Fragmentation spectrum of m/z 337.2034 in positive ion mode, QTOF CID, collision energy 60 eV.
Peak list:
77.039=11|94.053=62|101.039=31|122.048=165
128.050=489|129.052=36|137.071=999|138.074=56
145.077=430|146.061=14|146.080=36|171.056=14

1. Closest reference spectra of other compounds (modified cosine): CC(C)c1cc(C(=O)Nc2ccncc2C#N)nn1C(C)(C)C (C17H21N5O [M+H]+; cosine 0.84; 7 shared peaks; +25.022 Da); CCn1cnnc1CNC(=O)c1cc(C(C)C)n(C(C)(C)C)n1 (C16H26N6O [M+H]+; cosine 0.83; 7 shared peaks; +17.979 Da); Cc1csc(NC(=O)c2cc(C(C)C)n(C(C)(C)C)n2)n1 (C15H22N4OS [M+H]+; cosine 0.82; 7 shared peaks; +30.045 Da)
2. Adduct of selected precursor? [M+H]+
3. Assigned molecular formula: C20H24N4O
4. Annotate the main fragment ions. 145.077 C9H9N2+, 137.071 C7H9N2O+, 128.050 C9H6N+
5. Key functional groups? amide, benzene ring, pyridine, pyrazole
6. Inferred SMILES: CC(C)c1cc(C(=O)Nc2ccc3ccccc3n2)nn1C(C)(C)C
